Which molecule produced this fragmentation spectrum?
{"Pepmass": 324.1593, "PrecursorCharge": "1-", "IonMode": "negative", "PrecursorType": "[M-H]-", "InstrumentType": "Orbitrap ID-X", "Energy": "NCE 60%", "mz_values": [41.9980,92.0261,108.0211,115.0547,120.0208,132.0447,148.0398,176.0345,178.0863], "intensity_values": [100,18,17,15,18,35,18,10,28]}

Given [M-H]-, one obtains M = 324.1593 + 1.0073 = 325.1666 Da.
Of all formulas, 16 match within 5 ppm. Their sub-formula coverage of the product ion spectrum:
C14H24N5O2P -0.6 ppm, 96%
C13H20FN7O2 +1.0 ppm, 96%
C15H24ClN5O -1.1 ppm, 83%
C20H23NO3 -3.7 ppm, 100%
C16H19N7O +4.5 ppm, 64%
Fragment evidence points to C20H23NO3; deviation -3.7 ppm, 10 rings plus double bonds.
Fragment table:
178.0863 C10H12NO2-, loss of C10H10O
148.0398 C8H6NO2-, loss of C12H16O
132.0447 C8H6NO-, loss of C12H16O2
120.0208 C7H4O2-, loss of C13H18NO
41.9980 CNO-, loss of C19H22O2; cyanate
Assigned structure CC(C)Oc1ccc(C(=O)NCC2(O)Cc3ccccc3C2)cc1; molecular formula C20H23NO3.
